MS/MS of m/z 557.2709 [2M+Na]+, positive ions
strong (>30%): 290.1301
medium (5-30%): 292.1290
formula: C13H21N3OS
fragments: 290.1301 C13H21N3NaOS+
instrument: Bruker timsTOF Pro 2
collision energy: 20 eV
ccs: 236.2
